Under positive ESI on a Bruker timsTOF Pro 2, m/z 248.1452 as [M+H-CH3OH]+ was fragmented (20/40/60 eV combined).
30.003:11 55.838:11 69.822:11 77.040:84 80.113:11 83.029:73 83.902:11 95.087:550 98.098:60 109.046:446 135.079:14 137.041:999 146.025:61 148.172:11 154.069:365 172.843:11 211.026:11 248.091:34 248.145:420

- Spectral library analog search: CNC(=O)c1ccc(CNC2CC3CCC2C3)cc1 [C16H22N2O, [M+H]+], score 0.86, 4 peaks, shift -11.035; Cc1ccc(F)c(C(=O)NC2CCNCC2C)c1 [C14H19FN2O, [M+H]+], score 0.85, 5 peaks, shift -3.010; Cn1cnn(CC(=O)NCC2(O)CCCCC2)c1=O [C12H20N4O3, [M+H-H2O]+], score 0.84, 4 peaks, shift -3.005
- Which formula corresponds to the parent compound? C16H22FNO2
- Which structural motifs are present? amide, methoxy, benzene ring, aryl fluoride
- Translate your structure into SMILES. COCC1CCC(NC(=O)c2cc(F)ccc2C)CC1
